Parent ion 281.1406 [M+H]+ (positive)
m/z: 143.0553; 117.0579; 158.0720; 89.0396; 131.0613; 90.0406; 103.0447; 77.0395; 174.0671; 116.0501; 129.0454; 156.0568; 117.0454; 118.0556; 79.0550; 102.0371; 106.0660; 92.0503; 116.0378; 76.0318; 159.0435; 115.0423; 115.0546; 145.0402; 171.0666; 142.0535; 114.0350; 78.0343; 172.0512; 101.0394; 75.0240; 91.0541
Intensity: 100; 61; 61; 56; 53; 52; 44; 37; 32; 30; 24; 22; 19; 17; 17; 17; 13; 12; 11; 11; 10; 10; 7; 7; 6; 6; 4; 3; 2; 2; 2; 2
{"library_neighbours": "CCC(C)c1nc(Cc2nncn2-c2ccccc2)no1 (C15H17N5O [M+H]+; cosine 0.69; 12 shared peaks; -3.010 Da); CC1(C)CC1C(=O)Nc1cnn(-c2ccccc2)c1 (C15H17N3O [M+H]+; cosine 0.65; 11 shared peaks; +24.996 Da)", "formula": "C16H16N4O", "fragments": "131.0613 C8H7N2+; 129.0454 C8H5N2+; 117.0454 C7H5N2+; 116.0501 C8H6N+; 116.0378 C7H4N2+; 115.0423 C8H5N+; 79.0550 C6H7+; 77.0395 C6H5+", "diagnostic_ions": "77.0395 = phenyl", "smiles": "Cn1nc2ccccc2c1-c1noc(CC23CC(C2)C3)n1", "instrument": "Bruker timsTOF Pro 2", "collision_energy": "60 eV", "ccs": "169.0"}
